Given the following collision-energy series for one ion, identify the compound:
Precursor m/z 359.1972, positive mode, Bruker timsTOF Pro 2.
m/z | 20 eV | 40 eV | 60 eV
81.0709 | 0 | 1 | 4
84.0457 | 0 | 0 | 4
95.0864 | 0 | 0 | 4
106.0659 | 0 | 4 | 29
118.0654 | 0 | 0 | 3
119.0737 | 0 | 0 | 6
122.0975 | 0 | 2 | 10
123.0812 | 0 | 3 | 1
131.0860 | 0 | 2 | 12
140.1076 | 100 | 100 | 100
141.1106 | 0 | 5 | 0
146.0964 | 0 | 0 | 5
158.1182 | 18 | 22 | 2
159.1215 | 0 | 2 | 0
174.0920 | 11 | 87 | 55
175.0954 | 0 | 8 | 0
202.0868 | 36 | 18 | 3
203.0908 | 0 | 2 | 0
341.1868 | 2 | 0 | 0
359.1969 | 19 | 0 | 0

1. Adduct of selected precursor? [M+H]+
2. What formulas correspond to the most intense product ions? 202.0868 C12H12NO2+, 174.0920 C11H12NO+, 158.1182 C8H16NO2+, 140.1076 C8H14NO+, 131.0860 C10H11+, 122.0975 C8H12N+, 106.0659 C7H8N+
3. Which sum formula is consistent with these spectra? C20H26N2O4
4. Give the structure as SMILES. C(CC(=O)O)C1CCCCN1C(=O)Cc1ccc(N2CCCC2=O)cc1
